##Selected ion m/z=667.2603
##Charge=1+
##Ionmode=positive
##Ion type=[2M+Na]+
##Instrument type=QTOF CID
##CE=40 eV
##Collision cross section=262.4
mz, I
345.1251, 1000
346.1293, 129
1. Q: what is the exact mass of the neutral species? 322.1351
2. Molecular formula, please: C16H22N2O3S
3. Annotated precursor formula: C32H44N4NaO6S2+
